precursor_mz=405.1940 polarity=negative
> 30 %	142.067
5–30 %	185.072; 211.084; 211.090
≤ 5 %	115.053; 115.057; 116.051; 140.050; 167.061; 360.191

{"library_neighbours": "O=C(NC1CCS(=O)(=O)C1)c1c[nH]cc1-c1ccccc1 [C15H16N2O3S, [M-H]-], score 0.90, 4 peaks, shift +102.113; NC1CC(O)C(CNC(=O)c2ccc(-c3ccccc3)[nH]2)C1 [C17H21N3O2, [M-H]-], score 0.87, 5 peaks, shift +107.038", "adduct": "[M+HCOO]-", "candidate_formulas": "C15H30F2O7 (-0.5 ppm), C22H24N4O (+2.2 ppm), C22H32S2 (+3.5 ppm), C9H26F2N10OS (-6.1 ppm), C19H30F2O2S (+6.5 ppm); 49 CHNOPSFCl formulas within 10 ppm", "formula": "C22H24N4O", "fragments": "211.090 C13H11N2O-, 142.067 C10H8N-", "smiles": "O=C(NC1CCN(Cc2ccncc2)CC1)c1ccc(-c2ccccc2)[nH]1", "name": "5-phenyl-N-{1-[(pyridin-4-yl)methyl]piperidin-4-yl}-1H-pyrrole-2-carboxamide", "instrument": "Bruker timsTOF Pro 2", "collision_energy": "60 eV", "ccs": "206.0"}
